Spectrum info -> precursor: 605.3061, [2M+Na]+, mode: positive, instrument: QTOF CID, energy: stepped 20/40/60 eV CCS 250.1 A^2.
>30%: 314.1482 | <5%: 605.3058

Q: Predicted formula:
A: C15H21N3O3
